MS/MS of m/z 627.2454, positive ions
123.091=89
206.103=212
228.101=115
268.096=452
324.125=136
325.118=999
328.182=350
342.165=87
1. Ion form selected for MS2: [2M+Na]+
2. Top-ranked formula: C16H18N2O4
3. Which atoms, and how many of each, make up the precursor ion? C32H36N4NaO8+
4. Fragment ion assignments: 268.096 C16H14NO3+, 228.101 C14H14NO2+, 123.091 C7H11N2+
5. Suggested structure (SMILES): C(=O)(O)CNC(=O)Cc1ccc(NC(=O)C2CC=CC2)cc1
6. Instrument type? Bruker timsTOF Pro 2
7. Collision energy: 60 eV
